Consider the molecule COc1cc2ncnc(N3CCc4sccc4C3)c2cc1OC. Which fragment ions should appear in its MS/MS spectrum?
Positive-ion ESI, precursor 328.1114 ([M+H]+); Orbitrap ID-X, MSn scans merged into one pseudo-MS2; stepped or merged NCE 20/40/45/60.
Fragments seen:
peak_mz      Intensity
51.0229      60
77.0385      43
118.0526     40
120.0444     31
147.0554     47
156.0556     29
157.0635     62
173.0586     41
174.0664     378
175.0504     30
199.9788     104
202.0612     381
203.0691     165
218.0925     999
328.1115     66
